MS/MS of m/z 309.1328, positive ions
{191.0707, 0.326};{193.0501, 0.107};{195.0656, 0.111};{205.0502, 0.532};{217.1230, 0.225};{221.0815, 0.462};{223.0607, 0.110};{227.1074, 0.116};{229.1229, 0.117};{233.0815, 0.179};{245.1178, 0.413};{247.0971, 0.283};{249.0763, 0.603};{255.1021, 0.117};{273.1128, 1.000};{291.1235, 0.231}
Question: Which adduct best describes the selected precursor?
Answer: [M+H]+
Question: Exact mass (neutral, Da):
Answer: 308.1260
Question: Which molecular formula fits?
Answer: C16H20O6
Question: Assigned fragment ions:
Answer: 273.1128 C16H17O4+; 249.0763 C13H13O5+; 205.0502 C11H9O4+
Question: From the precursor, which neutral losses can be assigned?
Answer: H4O2 (two waters) to 273.1128
Question: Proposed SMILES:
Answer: COc1cc(OC)c2c(=O)oc(CC(O)CC(C)O)cc2c1
Question: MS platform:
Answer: Orbitrap ID-X
Question: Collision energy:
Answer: NCE 30
